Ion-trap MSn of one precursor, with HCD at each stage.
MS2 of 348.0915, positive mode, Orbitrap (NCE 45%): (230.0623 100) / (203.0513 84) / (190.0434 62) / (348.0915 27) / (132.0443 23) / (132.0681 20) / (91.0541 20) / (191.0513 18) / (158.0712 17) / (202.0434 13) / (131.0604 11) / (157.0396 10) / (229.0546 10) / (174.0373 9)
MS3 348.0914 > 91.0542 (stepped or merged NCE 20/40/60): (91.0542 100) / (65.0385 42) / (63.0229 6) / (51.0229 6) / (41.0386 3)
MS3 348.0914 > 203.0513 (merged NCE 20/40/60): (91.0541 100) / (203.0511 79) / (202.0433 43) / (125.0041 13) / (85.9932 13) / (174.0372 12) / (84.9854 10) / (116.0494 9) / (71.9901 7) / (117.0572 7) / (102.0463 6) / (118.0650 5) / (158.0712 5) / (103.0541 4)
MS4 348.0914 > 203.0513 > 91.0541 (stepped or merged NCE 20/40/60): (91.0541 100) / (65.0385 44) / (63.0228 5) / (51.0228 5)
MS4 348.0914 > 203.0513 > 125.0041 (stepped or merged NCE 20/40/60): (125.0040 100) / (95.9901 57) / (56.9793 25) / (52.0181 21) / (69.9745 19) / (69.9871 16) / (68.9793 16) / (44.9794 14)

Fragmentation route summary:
C18H14N5OS+ -(C11H7N5OS)-> C7H7+
1. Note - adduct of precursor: [M+H]+
2. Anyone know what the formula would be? C18H13N5OS
3. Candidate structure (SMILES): c1ccc(Cc2nnc3sc(Cc4noc5ccccc45)nn23)cc1
